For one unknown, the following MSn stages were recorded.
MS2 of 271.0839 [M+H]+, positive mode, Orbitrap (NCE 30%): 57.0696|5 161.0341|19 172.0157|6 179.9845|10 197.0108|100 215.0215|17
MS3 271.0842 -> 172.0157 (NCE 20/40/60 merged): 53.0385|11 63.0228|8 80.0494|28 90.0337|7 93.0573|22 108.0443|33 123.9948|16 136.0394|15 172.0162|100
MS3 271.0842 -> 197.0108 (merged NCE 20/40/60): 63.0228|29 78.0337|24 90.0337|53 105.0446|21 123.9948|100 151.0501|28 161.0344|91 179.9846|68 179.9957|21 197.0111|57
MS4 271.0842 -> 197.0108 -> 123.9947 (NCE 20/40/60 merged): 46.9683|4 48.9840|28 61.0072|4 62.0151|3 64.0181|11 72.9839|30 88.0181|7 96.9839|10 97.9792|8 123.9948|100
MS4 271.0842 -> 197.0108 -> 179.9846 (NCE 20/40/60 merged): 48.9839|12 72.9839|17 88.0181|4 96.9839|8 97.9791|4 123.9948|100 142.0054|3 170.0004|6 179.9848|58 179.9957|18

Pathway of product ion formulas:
C12H16ClN2O3+ -(C5H9NO)-> C7H7ClNO2+
C12H16ClN2O3+ -(C4H10O)-> C8H6ClN2O2+ -(C2H3NO2)-> C6H3ClN+
C12H16ClN2O3+ -(C4H10O)-> C8H6ClN2O2+ -(H3N)-> C8H3ClNO2+
1. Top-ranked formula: C12H15ClN2O3
2. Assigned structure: CC(C)(C)NC(=O)Nc1cc(C(=O)O)ccc1Cl
